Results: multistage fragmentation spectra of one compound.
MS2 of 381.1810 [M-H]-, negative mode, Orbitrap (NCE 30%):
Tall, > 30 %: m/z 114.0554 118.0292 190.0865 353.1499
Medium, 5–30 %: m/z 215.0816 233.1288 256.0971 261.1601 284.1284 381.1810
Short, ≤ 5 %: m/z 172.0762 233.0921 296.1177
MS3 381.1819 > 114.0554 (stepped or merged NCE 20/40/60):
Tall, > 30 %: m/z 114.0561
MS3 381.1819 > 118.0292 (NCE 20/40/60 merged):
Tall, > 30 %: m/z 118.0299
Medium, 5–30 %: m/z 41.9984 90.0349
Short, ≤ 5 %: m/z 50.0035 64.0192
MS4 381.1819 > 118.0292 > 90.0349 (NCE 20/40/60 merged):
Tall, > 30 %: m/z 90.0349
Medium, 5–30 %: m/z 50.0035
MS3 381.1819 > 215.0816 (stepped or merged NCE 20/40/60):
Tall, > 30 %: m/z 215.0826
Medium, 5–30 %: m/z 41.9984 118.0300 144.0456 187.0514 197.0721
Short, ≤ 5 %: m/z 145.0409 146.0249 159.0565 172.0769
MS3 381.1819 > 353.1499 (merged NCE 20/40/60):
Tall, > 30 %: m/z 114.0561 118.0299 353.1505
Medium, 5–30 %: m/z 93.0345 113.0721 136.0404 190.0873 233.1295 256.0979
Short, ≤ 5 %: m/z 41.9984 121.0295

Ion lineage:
C22H25N2O4- -(C15H21NO3)-> C7H4NO- -(CO)-> C6H4N-
C22H25N2O4- -(C10H14O2)-> C12H11N2O2-
C22H25N2O4- -(C2H4)-> C20H21N2O4-
FORMULA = C22H26N2O4
SMILES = c1ccc(C(=O)N2CCCC2C(=O)NCCc2ccc(O)cc2)c(OCC)c1
